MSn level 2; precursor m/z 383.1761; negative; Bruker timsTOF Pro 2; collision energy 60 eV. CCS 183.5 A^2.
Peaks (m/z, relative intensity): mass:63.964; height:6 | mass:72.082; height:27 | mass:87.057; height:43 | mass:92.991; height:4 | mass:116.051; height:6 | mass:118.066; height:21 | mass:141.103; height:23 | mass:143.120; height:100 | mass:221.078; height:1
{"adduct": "[M-H]-", "candidate_formulas": "C17H28N4O4S (+0.7 ppm), C18H29F4O2P (-2.0 ppm), C19H29ClN2O4 (+4.7 ppm), C18H29N2O5P (+5.1 ppm), C17H31ClF2N2OS (+5.2 ppm); 80 CHNOPSFCl formulas within 10 ppm", "formula": "C17H28N4O4S", "groups": "amide; sulfonamide; urea; benzene ring", "smiles": "CNS(=O)(=O)Cc1ccc(CNC(=O)N(C)CC(=O)NC(C)(C)C)cc1"}
